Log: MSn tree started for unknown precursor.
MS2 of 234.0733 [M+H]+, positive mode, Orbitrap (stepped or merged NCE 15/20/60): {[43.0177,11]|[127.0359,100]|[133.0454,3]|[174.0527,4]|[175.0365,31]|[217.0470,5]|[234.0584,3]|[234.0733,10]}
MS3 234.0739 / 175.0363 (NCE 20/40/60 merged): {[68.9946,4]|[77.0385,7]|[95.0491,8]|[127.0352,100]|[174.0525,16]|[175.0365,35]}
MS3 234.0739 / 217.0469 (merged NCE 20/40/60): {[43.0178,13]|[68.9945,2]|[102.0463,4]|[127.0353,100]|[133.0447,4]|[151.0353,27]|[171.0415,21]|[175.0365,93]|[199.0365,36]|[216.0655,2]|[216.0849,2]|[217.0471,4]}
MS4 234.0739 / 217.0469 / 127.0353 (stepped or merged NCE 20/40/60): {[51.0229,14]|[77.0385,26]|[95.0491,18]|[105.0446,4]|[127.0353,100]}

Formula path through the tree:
C10H11F3NO2+, minus C2H5NO gives C8H6F3O+
C10H11F3NO2+, minus H3N gives C10H8F3O2+, minus C3H3FO2 gives C7H5F2+
Question: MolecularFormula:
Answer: C10H10F3NO2
Question: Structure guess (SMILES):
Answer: FC(F)(F)c1ccc(C(N)CC(=O)O)cc1
